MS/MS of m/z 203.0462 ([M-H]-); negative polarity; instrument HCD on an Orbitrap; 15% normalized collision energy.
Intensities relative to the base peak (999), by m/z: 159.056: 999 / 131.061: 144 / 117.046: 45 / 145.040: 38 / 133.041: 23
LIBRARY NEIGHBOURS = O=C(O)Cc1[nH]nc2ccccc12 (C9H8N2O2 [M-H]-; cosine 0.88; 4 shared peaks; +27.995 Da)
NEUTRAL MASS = 204.0535
FORMULA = C10H8N2O3
GROUPS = carboxylic acid; benzene ring
SMILES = O=C(O)Cn1c(=O)cnc2ccccc21
